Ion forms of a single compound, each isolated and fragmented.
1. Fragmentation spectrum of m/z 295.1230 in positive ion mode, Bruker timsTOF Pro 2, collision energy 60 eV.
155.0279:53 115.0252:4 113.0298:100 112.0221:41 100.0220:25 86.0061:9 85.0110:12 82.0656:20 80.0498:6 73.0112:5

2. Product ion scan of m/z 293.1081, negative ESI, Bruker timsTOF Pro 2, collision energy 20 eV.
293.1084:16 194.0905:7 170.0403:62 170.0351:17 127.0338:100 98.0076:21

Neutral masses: 294.1157 from 295.1230 as [M+H]+; 294.1154 from 293.1081 as [M-H]-.
Q: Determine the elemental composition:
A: C13H18N4O2S
Q: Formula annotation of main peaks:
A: from the [M+H]+ precursor, 155.0279 C6H7N2OS+; 113.0298 C5H7NS+; 112.0221 C5H6NS+; 100.0220 C4H6NS+; 82.0656 C5H8N+
Q: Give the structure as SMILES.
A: c1nc(C)c(CNC(=O)NC(C)c2c(C)noc2C)s1
